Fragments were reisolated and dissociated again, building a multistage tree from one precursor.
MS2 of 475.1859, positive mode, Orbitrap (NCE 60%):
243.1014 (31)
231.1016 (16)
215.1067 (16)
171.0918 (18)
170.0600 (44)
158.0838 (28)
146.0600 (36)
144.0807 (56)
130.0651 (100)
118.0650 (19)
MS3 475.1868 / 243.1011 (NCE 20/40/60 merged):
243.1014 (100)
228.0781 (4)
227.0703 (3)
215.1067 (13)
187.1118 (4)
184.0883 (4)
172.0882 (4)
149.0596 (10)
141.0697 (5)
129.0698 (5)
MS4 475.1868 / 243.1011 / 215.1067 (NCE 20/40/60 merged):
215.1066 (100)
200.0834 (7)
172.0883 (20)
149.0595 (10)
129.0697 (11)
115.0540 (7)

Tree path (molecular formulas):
C27H27N2O6+, minus C12H12N2O3 gives C15H15O3+, minus CO gives C14H15O2+
Adduct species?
[M+H]+
Formula:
C27H26N2O6
Translate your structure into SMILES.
Cc1cc(OCC(=O)NC(Cc2c[nH]c3ccccc23)C(=O)O)c2c3c(c(=O)oc2c1)CCCC3
Compound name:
EiM07-17269
